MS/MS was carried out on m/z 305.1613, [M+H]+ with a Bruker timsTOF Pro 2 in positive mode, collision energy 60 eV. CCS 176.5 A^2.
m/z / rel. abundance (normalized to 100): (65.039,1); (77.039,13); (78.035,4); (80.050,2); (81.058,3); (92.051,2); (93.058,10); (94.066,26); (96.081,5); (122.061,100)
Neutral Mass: 304.1535
Formula: C15H20N4O3
Rdbe: 8
Groups: amide
Smiles: Cc1ccn(C)c1C(=O)NCc1nnc(C2CCCOC2)o1
